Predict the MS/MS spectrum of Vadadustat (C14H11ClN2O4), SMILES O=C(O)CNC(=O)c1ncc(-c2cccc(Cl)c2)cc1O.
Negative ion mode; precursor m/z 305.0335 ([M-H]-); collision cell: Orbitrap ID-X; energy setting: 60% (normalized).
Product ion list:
peak(168.044, 100)
peak(204.021, 95)
peak(176.026, 11)
peak(140.050, 9)
